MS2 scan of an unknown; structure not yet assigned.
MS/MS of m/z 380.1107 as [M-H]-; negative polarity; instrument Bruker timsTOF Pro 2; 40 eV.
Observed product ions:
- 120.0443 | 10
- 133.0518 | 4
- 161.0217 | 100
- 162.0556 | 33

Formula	C19H18F3NO4
Smiles	O=C1CCc2ccc(OCC(O)COc3ccccc3C(F)(F)F)cc2N1
Name	7-{2-hydroxy-3-[2-(trifluoromethyl)phenoxy]propoxy}-1,2,3,4-tetrahydroquinolin-2-one
